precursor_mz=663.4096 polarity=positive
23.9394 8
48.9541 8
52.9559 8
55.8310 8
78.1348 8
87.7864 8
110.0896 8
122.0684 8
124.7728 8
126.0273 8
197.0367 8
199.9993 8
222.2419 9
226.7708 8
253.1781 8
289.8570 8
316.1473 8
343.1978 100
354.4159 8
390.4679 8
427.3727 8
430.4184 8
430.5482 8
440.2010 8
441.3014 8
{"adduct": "[2M+Na]+", "neutral_mass": "320.2100", "formula": "C18H28N2O3", "groups": "amide, tertiary amine, benzene ring, morpholine", "name": "4-ethyl-N-methyl-N-{[3-(propan-2-yloxy)phenyl]methyl}morpholine-2-carboxamide", "smiles": "CCN1CCOC(C(=O)N(C)Cc2cccc(OC(C)C)c2)C1", "instrument": "Bruker timsTOF Pro 2", "collision_energy": "60 eV", "ccs": "257.8"}
